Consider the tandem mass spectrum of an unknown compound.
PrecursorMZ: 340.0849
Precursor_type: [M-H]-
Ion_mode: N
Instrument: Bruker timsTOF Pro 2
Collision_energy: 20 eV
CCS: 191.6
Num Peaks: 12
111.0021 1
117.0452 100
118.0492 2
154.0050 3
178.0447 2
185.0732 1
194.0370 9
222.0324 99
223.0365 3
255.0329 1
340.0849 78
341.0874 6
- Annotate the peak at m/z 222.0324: C11H9ClNO2-
- What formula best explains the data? C18H16ClN3O2
- Hydrogen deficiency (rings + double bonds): 12
- Moieties: amide, nitrile, benzene ring, aryl chloride
- What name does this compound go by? 4-[(4-chlorophenyl)formamido]-N-(3-cyanophenyl)butanamide
- What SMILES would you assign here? N#Cc1cccc(NC(=O)CCCNC(=O)c2ccc(Cl)cc2)c1
